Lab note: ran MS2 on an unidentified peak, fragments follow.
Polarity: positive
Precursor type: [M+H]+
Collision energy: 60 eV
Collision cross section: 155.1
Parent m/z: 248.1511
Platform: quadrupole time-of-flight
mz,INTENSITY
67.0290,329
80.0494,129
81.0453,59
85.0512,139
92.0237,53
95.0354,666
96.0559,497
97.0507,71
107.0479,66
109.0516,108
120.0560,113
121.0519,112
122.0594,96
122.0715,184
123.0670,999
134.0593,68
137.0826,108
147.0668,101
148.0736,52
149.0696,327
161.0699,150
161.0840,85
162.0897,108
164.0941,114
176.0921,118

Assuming [M+H]+, what neutral mass results? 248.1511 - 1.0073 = 247.1438 Da.
My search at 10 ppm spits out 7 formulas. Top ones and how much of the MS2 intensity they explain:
C12H17N5O +2.1 ppm, 100%
C10H22N3O2P -4.6 ppm, 72%
C11H21NO5 +7.5 ppm, 67%
Under C12H17N5O, m/z 176.0921 reads as C8H10N5+; under C10H22N3O2P it has no valid formula.
Formula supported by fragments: C12H17N5O, +2.1 ppm, RDBE 7.
Main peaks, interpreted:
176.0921 C8H10N5+, loss of C4H8O
164.0941 C7H10N5+, loss of C5H8O
161.0840 C8H9N4+, loss of C4H9NO
147.0668 C7H7N4+, loss of C5H11NO
121.0519 C5H5N4+, loss of C7H13NO
80.0494 C5H6N+, loss of C7H12N4O
Substructure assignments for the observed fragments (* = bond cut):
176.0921 *CN(*)c1cc(CC)nc2ncnn12
164.0941 *N(*)c1cc(CC)nc2ncnn12
147.0668 *c1cc(CC)nc2ncnn12
121.0519 *c1cc(*)n2ncnc2n1
Solution: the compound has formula C12H17N5O and SMILES CCc1cc(N2CCCC2CO)n2ncnc2n1.
